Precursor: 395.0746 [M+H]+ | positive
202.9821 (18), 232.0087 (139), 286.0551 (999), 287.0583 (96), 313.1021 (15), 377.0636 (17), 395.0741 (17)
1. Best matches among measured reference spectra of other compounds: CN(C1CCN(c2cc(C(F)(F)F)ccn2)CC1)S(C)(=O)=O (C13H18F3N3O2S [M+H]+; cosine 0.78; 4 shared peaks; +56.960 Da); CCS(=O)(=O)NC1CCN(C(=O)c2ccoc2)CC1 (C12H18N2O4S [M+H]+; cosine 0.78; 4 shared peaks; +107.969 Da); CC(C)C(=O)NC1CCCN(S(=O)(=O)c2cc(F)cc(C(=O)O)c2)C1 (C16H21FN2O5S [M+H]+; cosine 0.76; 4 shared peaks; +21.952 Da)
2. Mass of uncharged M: 394.0669
3. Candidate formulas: C20H17F3OS2 (+0.1 ppm), C14H19FN2O6S2 (+1.2 ppm), C14H22ClF3O3S2 (+5.6 ppm), C11H19N6O4PS2 (+6.7 ppm); 217 CHNOPSFCl formulas within 10 ppm
4. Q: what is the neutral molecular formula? C14H19FN2O6S2
5. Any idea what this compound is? 3-{[3-(dimethylsulfamoyl)piperidin-1-yl]sulfonyl}-5-fluorobenzoic acid
6. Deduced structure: CN(C)S(=O)(=O)C1CCCN(S(=O)(=O)c2cc(F)cc(C(=O)O)c2)C1
7. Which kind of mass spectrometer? Bruker timsTOF Pro 2
8. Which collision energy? 20 eV
9. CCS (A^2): 191.7
